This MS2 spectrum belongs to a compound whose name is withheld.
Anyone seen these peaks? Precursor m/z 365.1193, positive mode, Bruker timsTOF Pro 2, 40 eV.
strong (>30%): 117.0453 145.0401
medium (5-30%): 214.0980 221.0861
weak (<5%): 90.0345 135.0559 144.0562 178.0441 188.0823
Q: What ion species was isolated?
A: [M+H]+
Q: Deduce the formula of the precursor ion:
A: C18H17N6OS+
Q: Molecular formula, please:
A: C18H16N6OS
Q: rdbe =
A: 14
Q: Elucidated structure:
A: O=C(c1ccc2cc[nH]c2n1)N1CCN(c2ncnc3ccsc23)CC1
